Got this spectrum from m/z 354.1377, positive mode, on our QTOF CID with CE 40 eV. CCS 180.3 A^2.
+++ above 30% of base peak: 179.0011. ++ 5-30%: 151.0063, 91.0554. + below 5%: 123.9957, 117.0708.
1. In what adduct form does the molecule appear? [M+H]+
2. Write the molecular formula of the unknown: C20H20ClN3O
3. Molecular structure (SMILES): O=C(c1cc2cc(Cl)ccn2n1)N1CCCCC1Cc1ccccc1
